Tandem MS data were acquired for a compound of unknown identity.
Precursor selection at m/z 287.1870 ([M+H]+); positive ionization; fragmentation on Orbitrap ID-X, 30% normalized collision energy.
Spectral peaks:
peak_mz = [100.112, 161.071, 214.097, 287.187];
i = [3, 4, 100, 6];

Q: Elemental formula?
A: C16H22N4O
Q: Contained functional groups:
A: amide; tertiary amine; aniline nitrogen; benzene ring; pyridine
Q: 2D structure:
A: CCN(CC)CCNC(=O)c1ccc2cc(N)ccc2n1
